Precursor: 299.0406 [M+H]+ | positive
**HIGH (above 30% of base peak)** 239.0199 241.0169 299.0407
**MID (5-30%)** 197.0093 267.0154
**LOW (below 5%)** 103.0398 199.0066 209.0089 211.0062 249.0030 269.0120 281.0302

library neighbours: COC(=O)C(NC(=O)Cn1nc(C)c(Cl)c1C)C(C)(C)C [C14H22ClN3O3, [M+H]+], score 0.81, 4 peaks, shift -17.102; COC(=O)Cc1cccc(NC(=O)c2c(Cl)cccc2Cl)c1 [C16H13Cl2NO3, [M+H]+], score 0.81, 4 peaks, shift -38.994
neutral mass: 298.0332
formula: C10H10ClF3N2O3
smiles: COC(=O)C(O)CNc1ncc(C(F)(F)F)cc1Cl
instrument: Bruker timsTOF Pro 2
collision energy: 20 eV
ccs: 156.9
